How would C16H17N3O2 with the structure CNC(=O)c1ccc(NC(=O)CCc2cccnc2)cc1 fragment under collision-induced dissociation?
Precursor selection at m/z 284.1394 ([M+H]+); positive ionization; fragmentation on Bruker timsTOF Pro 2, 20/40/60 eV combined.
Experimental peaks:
over 30% | 253.098 [C15H13N2O2+],120.045 [C7H6NO+]
5 to 30% | 284.140 [C16H18N3O2+],121.039,106.066 [C7H8N+],92.050 [C6H6N+]
up to 5% | 134.060 [C8H8NO+],94.065 [C6H8N+],65.039
Collision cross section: 161.2
